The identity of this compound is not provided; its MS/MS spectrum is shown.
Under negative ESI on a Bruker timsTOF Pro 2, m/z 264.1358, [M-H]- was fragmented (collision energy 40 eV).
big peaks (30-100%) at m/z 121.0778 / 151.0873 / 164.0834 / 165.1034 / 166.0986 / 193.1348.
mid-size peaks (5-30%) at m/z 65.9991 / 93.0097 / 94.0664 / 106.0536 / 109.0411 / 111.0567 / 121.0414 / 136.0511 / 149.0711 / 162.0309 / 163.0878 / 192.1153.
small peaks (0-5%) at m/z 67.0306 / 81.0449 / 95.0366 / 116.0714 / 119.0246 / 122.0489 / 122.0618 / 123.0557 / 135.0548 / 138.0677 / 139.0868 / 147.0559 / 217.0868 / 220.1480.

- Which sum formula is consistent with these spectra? C13H19N3O3
- In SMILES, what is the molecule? CCN(C(=O)c1cnn(CC2CC2)c1)C(C)C(=O)O
